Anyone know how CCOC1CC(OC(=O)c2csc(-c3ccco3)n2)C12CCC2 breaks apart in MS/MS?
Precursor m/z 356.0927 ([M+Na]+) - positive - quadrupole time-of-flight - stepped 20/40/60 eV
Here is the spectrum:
dominant (> 30 %)	217.989	356.093
intermediate (5–30 %)	77.039	93.070	219.985
minor (≤ 5 %)	91.055	173.999	246.019
Collision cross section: 175.5
